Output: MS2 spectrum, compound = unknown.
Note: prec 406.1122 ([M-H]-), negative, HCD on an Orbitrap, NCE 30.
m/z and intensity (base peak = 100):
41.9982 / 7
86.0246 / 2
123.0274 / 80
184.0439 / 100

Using [M-H]-, the arithmetic 406.1122 + 1.0073 gives 407.1195 Da for M.
Of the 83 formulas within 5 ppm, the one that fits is C23H21NO4S (+0.9 ppm, RDBE 14).
Explaining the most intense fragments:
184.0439 C8H10NO2S-, loss of C15H10O2
123.0274 C7H7S-, loss of C16H13NO4
41.9982 CNO-, loss of C22H20O3S; cyanate
Fragment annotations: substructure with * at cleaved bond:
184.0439 *NC(CC(=O)O)Cc1cccs1
123.0274 *CC(*)Cc1cccs1
The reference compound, c1ccc2c(c1)-c1ccccc1C2COC(=O)NC(CC(=O)O)Cc1cccs1, has the formula C23H21NO4S.
